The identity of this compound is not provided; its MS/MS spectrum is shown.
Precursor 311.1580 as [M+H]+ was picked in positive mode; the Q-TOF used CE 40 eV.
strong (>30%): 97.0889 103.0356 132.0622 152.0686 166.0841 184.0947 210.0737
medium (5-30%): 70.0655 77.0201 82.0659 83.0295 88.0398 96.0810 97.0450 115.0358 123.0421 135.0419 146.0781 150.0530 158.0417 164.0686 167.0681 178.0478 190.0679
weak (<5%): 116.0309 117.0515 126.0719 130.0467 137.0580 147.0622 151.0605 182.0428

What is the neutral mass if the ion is [M+H]+? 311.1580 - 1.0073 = 310.1507 Da.
Q: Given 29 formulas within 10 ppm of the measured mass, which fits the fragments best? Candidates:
C13H21F3N2O3 +1.0 ppm, 99%
C11H18N8O3 +1.7 ppm, 83%
C11H26N4O2S2 +3.2 ppm, 71%
C11H18F4N6 -7.0 ppm, 73%
C9H17F3N8O +9.6 ppm, 78%
Scoring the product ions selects C13H21F3N2O3 (mass error +1.0 ppm, RDBE 3).
MS2 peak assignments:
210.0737 C8H11F3NO2+, loss of C5H11NO
184.0947 C7H13F3NO+, loss of C6H9NO2
166.0841 C7H11F3N+, loss of C6H11NO3
152.0686 C6H9F3N+, loss of C7H13NO3
132.0622 C6H8F2N+, loss of C7H14FNO3
Structural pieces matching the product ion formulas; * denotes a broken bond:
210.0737 *C(=O)N1CCC(OC)(C(F)(F)F)CC1
184.0947 *N1CCC(OC)(C(F)(F)F)CC1
152.0686 *N1CCC(*)(C(F)(F)F)CC1
Our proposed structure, C1CN(C(=O)NCC2CCCO2)CCC1(OC)C(F)(F)F, matches the formula C13H21F3N2O3.
